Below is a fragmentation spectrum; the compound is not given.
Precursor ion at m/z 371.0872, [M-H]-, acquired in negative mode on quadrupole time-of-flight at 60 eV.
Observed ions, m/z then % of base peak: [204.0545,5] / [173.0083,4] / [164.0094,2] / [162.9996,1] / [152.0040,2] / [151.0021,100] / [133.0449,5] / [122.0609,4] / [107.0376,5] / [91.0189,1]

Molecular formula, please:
C19H17FN2O3S
Substructures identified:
amide; methoxy; benzene ring; thiophene; aryl fluoride
Which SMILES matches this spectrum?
COc1cccc(NC(=O)CN(C)C(=O)c2cc3c(F)cccc3s2)c1
